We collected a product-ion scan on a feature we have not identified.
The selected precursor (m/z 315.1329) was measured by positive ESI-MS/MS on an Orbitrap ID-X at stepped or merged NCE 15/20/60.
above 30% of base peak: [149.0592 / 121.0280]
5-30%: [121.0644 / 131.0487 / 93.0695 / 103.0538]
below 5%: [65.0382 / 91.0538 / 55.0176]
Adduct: [M+H]+
Formula: C17H18N2O4
Smiles: CCOc1ccccc1C(=O)NN1C(=O)C2CC=CCC2C1=O
